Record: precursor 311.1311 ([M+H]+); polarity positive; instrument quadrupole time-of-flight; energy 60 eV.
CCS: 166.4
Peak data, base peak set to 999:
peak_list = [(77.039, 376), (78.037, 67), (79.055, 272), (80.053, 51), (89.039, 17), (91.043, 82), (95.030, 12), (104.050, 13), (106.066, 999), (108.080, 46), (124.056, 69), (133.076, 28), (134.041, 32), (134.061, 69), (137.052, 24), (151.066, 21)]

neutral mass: 310.1230
formula: C17H15FN4O
groups: amide; benzene ring; pyridine; pyrazole; aryl fluoride
smiles: Cc1ccc(C(=O)Nc2ccnn2-c2cccc(F)c2)c(C)n1
